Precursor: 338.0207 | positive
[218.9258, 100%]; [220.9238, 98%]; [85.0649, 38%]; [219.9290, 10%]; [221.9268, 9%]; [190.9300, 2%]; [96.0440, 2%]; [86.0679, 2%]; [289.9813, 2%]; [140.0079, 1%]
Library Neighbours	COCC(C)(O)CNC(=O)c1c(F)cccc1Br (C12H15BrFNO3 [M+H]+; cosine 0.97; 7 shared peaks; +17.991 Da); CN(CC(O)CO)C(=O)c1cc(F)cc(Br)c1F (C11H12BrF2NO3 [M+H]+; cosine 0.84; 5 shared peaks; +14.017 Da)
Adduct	[M+H]+
Neutral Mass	337.0125
Formula	C12H14BrF2NO3
Precursor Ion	C12H15BrF2NO3+
Fragments	218.9258 C7H2BrF2O+, 85.0649 C5H9O+
Smiles	COCC(C)(O)CNC(=O)c1c(F)cc(Br)cc1F
Instrument	Bruker timsTOF Pro 2
Collision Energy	40 eV
Ccs	161.2
